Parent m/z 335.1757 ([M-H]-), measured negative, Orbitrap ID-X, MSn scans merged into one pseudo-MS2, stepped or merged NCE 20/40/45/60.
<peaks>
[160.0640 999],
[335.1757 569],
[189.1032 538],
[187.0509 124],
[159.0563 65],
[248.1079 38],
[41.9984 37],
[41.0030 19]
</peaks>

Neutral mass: 336.1838
Give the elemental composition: C21H24N2O2
Substructures: amide; lactam; benzene ring
Structure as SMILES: C1Cc2cc(NC(=O)CCCc3ccccc3)ccc2N(CC)C1=O
